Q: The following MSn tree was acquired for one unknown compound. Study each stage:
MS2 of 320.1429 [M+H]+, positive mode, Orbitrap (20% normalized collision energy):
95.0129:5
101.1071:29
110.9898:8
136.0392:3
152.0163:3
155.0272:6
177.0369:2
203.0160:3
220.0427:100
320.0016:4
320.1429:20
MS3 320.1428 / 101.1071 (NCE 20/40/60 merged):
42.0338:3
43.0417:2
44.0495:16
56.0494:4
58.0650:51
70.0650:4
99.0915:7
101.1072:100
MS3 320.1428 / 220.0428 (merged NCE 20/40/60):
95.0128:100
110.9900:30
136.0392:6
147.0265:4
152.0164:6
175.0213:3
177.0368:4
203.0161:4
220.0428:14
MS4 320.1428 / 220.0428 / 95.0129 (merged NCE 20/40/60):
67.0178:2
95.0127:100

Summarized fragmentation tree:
C16H22N3O2S+, minus C11H9NO2S gives C5H13N2+
C16H22N3O2S+, minus C5H12N2 gives C11H10NO2S+, minus C6H7NS gives C5H3O2+
Formula	C16H21N3O2S
Smiles	CN1CCN(C(CNC(=O)c2ccco2)c2ccsc2)CC1
